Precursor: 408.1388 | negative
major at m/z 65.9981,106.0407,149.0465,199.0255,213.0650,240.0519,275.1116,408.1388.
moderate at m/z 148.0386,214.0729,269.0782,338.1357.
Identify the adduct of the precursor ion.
[M-H]-
What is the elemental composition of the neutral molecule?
C17H18F3N7O2
Report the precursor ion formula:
C17H17F3N7O2-
Fragmentation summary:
240.0519 C11H6N5O2-; 214.0729 C10H8N5O-; 106.0407 C5H4N3-
Elucidated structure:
c1ccc2c(=O)[nH]c(-n3ncc(C(=O)N4CCN(CC(F)(F)F)CC4)c3C)nn12
MS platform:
Orbitrap ID-X
Collision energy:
NCE 60%
